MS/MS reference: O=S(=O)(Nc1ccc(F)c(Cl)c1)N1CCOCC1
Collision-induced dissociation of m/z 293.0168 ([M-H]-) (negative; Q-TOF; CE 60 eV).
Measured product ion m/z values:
206.954 9
144.001 15
142.993 100
89.025 4
